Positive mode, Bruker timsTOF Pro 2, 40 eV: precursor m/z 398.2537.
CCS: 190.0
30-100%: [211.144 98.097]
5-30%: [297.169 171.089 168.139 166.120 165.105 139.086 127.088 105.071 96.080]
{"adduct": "[M+H]+", "neutral_mass": "397.2478", "precursor_ion": "C22H32N5O2+", "fragments": "297.169 C17H21N4O+, 211.144 C11H19N2O2+, 168.139 C10H18NO+, 139.086 C7H11N2O+, 127.088 C6H11N2O+, 105.071 C8H9+, 98.097 C6H12N+, 96.080 C6H10N+", "formula": "C22H31N5O2", "rdbe": "10", "groups": "tertiary amine, urea, benzene ring, piperidine, pyrazole", "smiles": "O=C(NCc1cccc(Cn2cccn2)c1)NC1CCN(CC2CCOC2)CC1", "name": "1-{1-[(oxolan-3-yl)methyl]piperidin-4-yl}-3-({3-[(1H-pyrazol-1-yl)methyl]phenyl}methyl)urea"}
